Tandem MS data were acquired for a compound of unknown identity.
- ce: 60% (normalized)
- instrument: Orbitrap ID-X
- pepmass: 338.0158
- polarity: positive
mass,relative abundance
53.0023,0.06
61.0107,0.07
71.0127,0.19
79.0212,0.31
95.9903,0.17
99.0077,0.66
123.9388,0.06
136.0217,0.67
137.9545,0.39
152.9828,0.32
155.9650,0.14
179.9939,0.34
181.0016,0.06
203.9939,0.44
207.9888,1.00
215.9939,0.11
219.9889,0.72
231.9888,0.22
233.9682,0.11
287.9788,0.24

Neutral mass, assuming [M+H]+: 338.0158 - 1.0073 = 337.0085 Da.
How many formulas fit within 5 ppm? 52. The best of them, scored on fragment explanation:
C7H8F5N5OS2 -1.5 ppm, 84%
C14H11NO5S2 +2.0 ppm, 91%
C9H6F3N5O4S -2.2 ppm, 85%
C8H9F5N3O2PS +3.6 ppm, 86%
The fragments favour C14H11NO5S2 (+2.0 ppm; RDBE 10).
How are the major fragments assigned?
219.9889 C10H6NOS2+, loss of C4H6O4
207.9888 C9H6NOS2+, loss of C5H6O4
203.9939 C10H6NS2+, loss of C4H6O5
179.9939 C8H6NS2+, loss of C6H6O5
99.0077 C4H3O3+, loss of C10H9NO2S2
Q: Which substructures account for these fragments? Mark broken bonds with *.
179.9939 *Nc1cc(-c2cccs2)sc1*
99.0077 *C(=O)C=CC(=O)O
The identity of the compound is COC(=O)c1sc(-c2cccs2)cc1NC(=O)C=CC(=O)O, formula C14H11NO5S2.
What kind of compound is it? Organoheterocyclic compounds / Bi- and oligothiophenes
